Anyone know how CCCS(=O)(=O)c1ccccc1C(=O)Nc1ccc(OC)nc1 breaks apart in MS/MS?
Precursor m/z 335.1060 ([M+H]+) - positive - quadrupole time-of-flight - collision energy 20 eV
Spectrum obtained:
| m/z | rel. int. |
|---|---|
| 335.106 | 100 |
| 211.043 | 85 |
| 168.996 | 51 |
| 213.040 | 5 |
| 170.993 | 3 |
CCS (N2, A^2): 176.5
